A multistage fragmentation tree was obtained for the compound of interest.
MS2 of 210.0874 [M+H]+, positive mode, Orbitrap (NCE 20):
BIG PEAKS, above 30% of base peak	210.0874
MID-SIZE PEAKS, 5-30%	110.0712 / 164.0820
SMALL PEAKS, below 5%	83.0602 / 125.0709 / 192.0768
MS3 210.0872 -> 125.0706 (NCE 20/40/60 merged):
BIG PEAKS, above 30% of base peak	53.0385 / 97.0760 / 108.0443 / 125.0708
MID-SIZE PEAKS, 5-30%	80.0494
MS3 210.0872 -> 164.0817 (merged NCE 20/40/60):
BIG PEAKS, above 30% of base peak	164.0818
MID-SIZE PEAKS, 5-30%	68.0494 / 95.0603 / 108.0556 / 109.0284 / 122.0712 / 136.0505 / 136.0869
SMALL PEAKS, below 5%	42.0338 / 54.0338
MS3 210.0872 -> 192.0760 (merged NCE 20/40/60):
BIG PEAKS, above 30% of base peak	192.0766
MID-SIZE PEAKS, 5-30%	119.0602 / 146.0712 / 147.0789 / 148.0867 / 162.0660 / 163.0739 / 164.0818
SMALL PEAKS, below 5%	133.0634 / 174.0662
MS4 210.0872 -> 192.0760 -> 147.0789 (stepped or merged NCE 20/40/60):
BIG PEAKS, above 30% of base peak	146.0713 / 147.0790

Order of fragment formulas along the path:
C9H12N3O3+ -(CH2O2)-> C8H10N3O+
C9H12N3O3+ -(H2O)-> C9H10N3O2+ -(CHO2)-> C8H9N3+
1. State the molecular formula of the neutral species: C9H11N3O3
2. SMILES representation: Cn1cc(N2CC(C(=O)O)CC2=O)cn1
